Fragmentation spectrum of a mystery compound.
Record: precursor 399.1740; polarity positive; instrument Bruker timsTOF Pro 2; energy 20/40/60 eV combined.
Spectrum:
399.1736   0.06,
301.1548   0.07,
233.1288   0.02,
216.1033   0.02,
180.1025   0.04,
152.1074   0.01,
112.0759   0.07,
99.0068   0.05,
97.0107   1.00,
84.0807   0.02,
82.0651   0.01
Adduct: [M+H]+
Neutral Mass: 398.1664
Precursor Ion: C22H27N2O3S+
Fragments: 301.1548 C17H21N2O3+, 180.1025 C10H14NO2+, 112.0759 C6H10NO+, 97.0107 C5H5S+
Formula: C22H26N2O3S
Rdbe: 11
Groups: amide; methoxy; benzene ring; piperidine; thiophene
Smiles: COc1ccc(N(Cc2cccs2)C(=O)C2CCN(C(=O)C3CC3)CC2)cc1
